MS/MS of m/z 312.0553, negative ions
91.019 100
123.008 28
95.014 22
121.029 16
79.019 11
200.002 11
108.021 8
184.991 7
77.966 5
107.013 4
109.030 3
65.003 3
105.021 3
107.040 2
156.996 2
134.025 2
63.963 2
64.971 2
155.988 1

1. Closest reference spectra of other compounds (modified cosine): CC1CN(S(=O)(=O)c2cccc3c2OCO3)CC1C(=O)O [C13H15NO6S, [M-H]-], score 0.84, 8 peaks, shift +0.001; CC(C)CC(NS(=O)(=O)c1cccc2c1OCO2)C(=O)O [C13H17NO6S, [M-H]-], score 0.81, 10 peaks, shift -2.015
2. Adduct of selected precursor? [M-H]-
3. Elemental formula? C13H15NO6S
4. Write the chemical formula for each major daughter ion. 200.002 C7H6NO4S-, 184.991 C7H5O4S-, 121.029 C7H5O2-, 108.021 C6H4O2-, 95.014 C5H3O2-, 91.019 C6H3O-, 79.019 C5H3O-, 77.966 NO2S-
5. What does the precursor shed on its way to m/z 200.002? C6H8O2
6. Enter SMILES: O=C(O)C1CCCN(S(=O)(=O)c2cccc3c2OCO3)C1
7. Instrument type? Bruker timsTOF Pro 2
8. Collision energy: 60 eV
9. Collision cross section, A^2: 161.1
